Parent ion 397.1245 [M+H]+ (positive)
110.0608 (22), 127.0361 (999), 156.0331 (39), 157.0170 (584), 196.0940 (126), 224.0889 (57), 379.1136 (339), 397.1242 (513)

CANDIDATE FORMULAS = C18H19ClF2N4O2 (+1.9 ppm), C10H18ClFN10O4 (-3.2 ppm), C16H29O5PS2 (-5.5 ppm), C13H24N4O6S2 (+8.8 ppm); 177 CHNOPSFCl formulas within 10 ppm
FORMULA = C18H19ClF2N4O2
PRECURSOR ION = C18H20ClF2N4O2+
FRAGMENTS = 379.1136 C18H18ClF2N4O+, 224.0889 C12H12F2NO+, 196.0940 C11H12F2N+, 127.0361 C7H5F2+
NEUTRAL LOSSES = H2O (water) to 379.1136
GROUPS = amide; lactam; benzene ring; pyrazole; aryl fluoride; aryl chloride
SMILES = Cc1c(Cl)c(C(=O)NC2CCCN(Cc3ccc(F)cc3F)C2=O)nn1C
INSTRUMENT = Bruker timsTOF Pro 2
COLLISION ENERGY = stepped 20/40/60 eV
CCS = 192.3
